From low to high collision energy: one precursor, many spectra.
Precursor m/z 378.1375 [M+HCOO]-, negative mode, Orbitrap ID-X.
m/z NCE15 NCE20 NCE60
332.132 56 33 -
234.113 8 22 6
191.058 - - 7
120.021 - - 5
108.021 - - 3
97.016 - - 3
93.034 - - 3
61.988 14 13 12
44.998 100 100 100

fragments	332.132 C18H22NO3S-; 234.113 C13H16NO3-
formula	C18H23NO3S
smiles	CC(C)Oc1ccc(C(=O)NCC(C)(O)Cc2ccsc2)cc1
